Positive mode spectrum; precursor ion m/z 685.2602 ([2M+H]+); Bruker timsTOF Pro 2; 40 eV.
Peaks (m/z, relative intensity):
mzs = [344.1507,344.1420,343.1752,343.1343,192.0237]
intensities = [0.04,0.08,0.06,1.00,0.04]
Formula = C16H18N6OS
Fragments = 343.1343 C16H19N6OS+, 192.0237 C8H6N3OS+
Rdbe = 11
Smiles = Cn1cc(-c2nc(C(=O)N3CCC(c4ncc[nH]4)CC3)cs2)cn1
